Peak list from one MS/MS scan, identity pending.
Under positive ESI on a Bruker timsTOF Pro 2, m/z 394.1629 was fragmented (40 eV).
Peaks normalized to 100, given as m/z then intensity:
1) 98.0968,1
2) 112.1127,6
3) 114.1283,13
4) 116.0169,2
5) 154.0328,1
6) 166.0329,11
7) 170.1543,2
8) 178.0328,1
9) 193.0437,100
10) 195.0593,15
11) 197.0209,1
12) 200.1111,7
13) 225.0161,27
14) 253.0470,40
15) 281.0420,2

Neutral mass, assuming [M+H]+: 394.1629 - 1.0073 = 393.1556 Da.
Taking C19H27N3O2S2 from the 110 candidates at 10 ppm (+2.9 ppm error, RDBE 8).
Diagnostic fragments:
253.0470 C11H13N2OS2+, loss of C8H15NO
225.0161 C9H9N2OS2+, loss of C10H19NO
200.1111 C10H18NOS+, loss of C9H10N2OS
195.0593 C9H11N2OS+, loss of C10H17NOS
193.0437 C9H9N2OS+, loss of C10H19NOS
114.1283 C7H16N+, loss of C12H12N2O2S2
112.1127 C7H14N+, loss of C12H14N2O2S2
Possible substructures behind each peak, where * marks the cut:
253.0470 *C(C)SCc1nc2sc(C)c(C)c2c(=O)[nH]1
225.0161 *SCc1nc2sc(C)c(C)c2c(=O)[nH]1
200.1111 *SC(C)C(=O)N1CCC(C)CC1C
195.0593 *Cc1nc2sc(C)c(C)c2c(=O)[nH]1
Formula C19H27N3O2S2 - structure Cc1sc2nc(CSC(C)C(=O)N3CCC(C)CC3C)[nH]c(=O)c2c1C.
